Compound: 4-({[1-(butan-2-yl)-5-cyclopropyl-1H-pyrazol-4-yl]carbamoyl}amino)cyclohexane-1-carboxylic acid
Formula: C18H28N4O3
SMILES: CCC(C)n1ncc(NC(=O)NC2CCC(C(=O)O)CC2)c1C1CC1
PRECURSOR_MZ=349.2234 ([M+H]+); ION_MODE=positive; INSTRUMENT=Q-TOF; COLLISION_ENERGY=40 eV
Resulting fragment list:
293.161 [4] = C14H21N4O3+
206.129 [5] = C11H16N3O+
167.093 [11] = C7H11N4O+
150.067 [100] = C7H8N3O+
126.092 [16] = C7H12NO+
124.087 [21] = C6H10N3+
122.072 [3] = C6H8N3+
122.035 [22]
109.065 [3] = C7H9O+
108.058 [3]
107.061 [5] = C6H7N2+
97.076 [7] = C5H9N2+
96.056 [3]
95.061 [3] = C5H7N2+
81.070 [11] = C6H9+
80.050 [6] = C5H6N+
CCS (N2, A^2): 197.2
